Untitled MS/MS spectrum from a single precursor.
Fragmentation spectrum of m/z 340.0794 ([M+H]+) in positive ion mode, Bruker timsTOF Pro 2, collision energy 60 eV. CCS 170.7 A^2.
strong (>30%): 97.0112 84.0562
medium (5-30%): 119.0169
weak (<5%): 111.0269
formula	C14H17N3O3S2
smiles	O=C(CCc1cccs1)Nc1ccnn1C1CCS(=O)(=O)C1
name	N-[1-(1,1-dioxo-1lambda6-thiolan-3-yl)-1H-pyrazol-5-yl]-3-(thiophen-2-yl)propanamide
